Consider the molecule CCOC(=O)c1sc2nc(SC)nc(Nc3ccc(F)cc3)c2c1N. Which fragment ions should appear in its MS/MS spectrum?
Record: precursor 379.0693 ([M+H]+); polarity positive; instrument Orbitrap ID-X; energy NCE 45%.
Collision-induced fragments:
205.023   2 / 232.034   10 / 257.029   2 = C12H6FN4S+ / 260.029   54 / 272.053   4 / 278.022   4 / 285.024   6 = C13H6FN4OS+ / 290.009   10 / 305.033   8 = C13H10FN4S2+ / 333.027   100 = C14H10FN4OS2+ /
351.038   5 = C14H12FN4O2S2+
